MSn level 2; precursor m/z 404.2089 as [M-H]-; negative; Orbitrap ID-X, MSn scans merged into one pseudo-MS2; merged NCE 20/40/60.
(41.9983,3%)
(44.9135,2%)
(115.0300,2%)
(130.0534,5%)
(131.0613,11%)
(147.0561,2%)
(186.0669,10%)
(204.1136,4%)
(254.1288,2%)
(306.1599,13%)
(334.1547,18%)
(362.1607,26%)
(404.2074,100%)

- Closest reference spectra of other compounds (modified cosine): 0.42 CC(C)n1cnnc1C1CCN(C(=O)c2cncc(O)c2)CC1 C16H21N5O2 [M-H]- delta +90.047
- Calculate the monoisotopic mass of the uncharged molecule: 405.2165
- Deduce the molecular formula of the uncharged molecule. C23H27N5O2
- Structure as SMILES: Cc1nc2ccc(C(=O)N3CCC4(CC3)CC(=O)c3c(cnn3C(C)C)C4)cc2[nH]1
